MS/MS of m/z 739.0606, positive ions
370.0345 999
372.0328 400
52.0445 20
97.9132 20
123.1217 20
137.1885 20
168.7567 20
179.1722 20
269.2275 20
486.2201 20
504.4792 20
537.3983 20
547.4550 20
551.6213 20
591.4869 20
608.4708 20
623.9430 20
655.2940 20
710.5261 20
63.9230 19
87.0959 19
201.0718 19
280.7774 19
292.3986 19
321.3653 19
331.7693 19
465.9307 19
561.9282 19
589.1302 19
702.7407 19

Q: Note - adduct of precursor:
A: [2M+H]+
Q: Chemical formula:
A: C16H16ClNO3S2
Q: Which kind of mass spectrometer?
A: Bruker timsTOF Pro 2
Q: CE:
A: 20 eV
Q: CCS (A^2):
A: 243.2
